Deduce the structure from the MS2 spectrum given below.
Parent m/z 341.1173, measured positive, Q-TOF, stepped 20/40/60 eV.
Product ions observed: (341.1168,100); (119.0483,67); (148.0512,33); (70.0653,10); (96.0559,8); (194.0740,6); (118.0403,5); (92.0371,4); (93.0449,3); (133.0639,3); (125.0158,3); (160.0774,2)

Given [M+H]+, one obtains M = 341.1173 - 1.0073 = 340.1100 Da.
Of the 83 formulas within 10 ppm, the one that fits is C18H17ClN4O (+2.7 ppm, RDBE 12).
Which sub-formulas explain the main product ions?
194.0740 C11H13ClN+, loss of C7H5N3O
148.0512 C7H6N3O+, loss of C11H12ClN
118.0403 C6H4N3+, loss of C12H14ClNO
70.0653 C4H8N+, loss of C14H10ClN3O; pyrrolinium (proline/pyrrolidine immonium)
Fragment-to-structure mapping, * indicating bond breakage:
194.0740 *N1CCCC1Cc1ccccc1Cl
148.0512 *C(=O)c1ccc2nncn2c1
118.0403 *c1ccc2nncn2c1
70.0653 *C1CCCN1*
The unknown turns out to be 2-[(2-chlorophenyl)methyl]-1-{[1,2,4]triazolo[4,3-a]pyridine-6-carbonyl}pyrrolidine; its formula is C18H17ClN4O and its SMILES is O=C(c1ccc2nncn2c1)N1CCCC1Cc1ccccc1Cl.
Why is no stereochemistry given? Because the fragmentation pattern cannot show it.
